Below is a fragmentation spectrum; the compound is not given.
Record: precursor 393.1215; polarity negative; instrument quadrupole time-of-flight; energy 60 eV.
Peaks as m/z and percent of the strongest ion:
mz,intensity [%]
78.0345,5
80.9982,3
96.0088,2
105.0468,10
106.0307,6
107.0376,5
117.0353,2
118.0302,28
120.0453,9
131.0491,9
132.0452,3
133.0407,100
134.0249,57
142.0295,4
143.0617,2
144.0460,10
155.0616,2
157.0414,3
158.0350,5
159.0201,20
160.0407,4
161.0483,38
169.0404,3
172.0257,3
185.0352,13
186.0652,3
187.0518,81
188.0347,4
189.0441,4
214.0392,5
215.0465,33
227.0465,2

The [M-H]- assignment implies a neutral mass of 393.1215 + 1.0073 = 394.1288 Da.
163 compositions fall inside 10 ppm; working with C20H18N4O5 (+2.7 ppm; RDBE 14).
Product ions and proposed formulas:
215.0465 C11H7N2O3-, loss of C9H10N2O2
187.0518 C10H7N2O2-, loss of C10H10N2O3
159.0201 C8H3N2O2-, loss of C12H14N2O3
144.0460 C9H6NO-, loss of C11H11N3O4
134.0249 C7H4NO2-, loss of C13H13N3O3
133.0407 C7H5N2O-, loss of C13H12N2O4
131.0491 C9H7O-, loss of C11H10N4O4
120.0453 C7H6NO-, loss of C13H11N3O4
118.0302 C7H4NO-, loss of C13H13N3O4
Bond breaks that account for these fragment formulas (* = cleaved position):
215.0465 *NC(=O)C1CC(=O)N(c2ccc(O*)cc2)C1
159.0201 *c1ccc(-c2noc(=O)[nH]2)cc1
118.0302 *C(=O)Nc1ccc(*)cc1
Spectrum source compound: COc1ccc(N2CC(C(=O)Nc3ccc(-c4noc(=O)[nH]4)cc3)CC2=O)cc1, C20H18N4O5.
